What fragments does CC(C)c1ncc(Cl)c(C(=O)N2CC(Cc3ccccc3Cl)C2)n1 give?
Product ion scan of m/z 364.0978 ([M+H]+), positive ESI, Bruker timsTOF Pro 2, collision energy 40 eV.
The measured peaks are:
112.9906 ... 46 "C4H2ClN2+", 125.0157 ... 48 "C7H6Cl+", 129.0706 ... 25 "C10H9+", 130.0781 ... 43 "C10H10+", 155.0375 ... 100 "C7H8ClN2+", 157.0502 ... 7
165.0471 ... 21 "C10H10Cl+", 182.0487 ... 7 "C8H9ClN3+", 183.0327 ... 8 "C8H8ClN2O+", 184.0648 ... 8, 212.0592 ... 12 "C9H11ClN3O+"
